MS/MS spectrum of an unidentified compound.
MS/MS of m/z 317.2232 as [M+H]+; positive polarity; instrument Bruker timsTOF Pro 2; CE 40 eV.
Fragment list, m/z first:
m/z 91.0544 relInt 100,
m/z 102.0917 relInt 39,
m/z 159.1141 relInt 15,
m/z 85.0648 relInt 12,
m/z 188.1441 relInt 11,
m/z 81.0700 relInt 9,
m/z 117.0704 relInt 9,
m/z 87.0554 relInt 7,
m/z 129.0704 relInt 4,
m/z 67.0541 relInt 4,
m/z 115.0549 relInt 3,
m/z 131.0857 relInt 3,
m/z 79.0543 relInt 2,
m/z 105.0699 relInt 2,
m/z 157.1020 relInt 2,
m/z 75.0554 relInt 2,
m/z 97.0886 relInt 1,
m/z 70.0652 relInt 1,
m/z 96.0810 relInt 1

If [M+H]+ is correct, the neutral compound is 317.2232 - 1.0073 = 316.2159 Da.
Of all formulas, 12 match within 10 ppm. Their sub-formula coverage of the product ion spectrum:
C12H28N8S +0.5 ppm, 53%
C19H28N2O2 +2.7 ppm, 100%
C12H25FN8O +7.6 ppm, 84%
m/z 159.1141 fits C19H28N2O2 (as C7H15N2O2+) and rules out C12H25FN8O.
In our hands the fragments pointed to C19H28N2O2: +2.7 ppm, RDBE 7.
Reading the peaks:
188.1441 C13H18N+, loss of C6H11NO2
159.1141 C7H15N2O2+, loss of C12H14
129.0704 C10H9+, loss of C9H20N2O2
117.0704 C9H9+, loss of C10H20N2O2
102.0917 C5H12NO+, loss of C14H17NO
91.0544 C7H7+, loss of C12H22N2O2; benzyl/tropylium
87.0554 C3H7N2O+, loss of C16H22O
85.0648 C5H9O+, loss of C14H20N2O
81.0700 C6H9+, loss of C13H20N2O2
Substructures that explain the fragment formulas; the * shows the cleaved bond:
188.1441 *CNC1CCCC1Cc1ccccc1
159.1141 *NCC(=O)NC1CCOCC1
129.0704 *CCC(*)Cc1ccccc1
117.0704 *CC(*)Cc1ccccc1
Our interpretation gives 2-[(2-benzylcyclopentyl)amino]-N-(oxan-4-yl)acetamide (C19H28N2O2): O=C(CNC1CCCC1Cc1ccccc1)NC1CCOCC1
